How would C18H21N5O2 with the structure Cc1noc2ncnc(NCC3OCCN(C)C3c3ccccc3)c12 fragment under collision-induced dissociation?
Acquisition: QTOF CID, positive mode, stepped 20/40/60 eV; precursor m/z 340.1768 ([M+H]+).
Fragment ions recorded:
91.0545(6)
93.0450(7)
107.0244(21)
163.0619(20)
178.1232(7)
190.1232(27)
340.1775(100)
CCS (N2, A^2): 180.0
